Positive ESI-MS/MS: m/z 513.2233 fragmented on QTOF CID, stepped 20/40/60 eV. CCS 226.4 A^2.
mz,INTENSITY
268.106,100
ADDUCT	[2M+Na]+
FORMULA	C13H15N3O2
